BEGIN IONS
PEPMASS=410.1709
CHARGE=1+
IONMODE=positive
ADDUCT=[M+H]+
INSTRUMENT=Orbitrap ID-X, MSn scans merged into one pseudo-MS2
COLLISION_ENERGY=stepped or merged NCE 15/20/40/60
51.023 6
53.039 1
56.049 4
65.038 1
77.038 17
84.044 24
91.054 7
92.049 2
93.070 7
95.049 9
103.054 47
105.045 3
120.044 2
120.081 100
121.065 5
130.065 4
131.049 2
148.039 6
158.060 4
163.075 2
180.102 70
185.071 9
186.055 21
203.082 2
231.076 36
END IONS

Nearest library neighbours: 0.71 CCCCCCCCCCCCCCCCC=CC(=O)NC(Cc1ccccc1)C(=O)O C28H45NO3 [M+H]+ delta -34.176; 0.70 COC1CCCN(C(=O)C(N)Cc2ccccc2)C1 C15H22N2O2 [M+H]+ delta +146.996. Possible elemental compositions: C22H23N3O5 (-0.4 ppm), C17H24ClN7O3 (+1.7 ppm), C10H26F2N7O6P (-3.4 ppm); 64 CHNOPSFCl formulas within 5 ppm. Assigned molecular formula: C22H23N3O5. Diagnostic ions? 120.081 = phenylalanine immonium, 91.054 = benzyl/tropylium, 77.038 = phenyl. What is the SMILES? COC(=O)C(Cc1ccccc1)NC(=O)CCC1NC(=O)c2ccccc2NC1=O.
